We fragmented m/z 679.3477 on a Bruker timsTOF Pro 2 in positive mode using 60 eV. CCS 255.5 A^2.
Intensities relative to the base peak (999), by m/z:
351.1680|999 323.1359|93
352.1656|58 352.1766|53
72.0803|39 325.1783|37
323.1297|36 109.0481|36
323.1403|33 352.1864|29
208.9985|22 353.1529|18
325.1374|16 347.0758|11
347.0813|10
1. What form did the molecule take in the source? [2M+Na]+
2. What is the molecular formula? C19H24N2O3
3. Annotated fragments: 351.1680 C19H24N2NaO3+; 323.1359 C17H20N2NaO3+; 72.0803 C4H10N+
4. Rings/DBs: 9
5. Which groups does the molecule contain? amide, alcohol, benzene ring, pyrrolidine
6. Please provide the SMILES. c1ccc2c(c1)CN(C(=O)C1CC(O)CN1C(C)=O)CC21CCC1
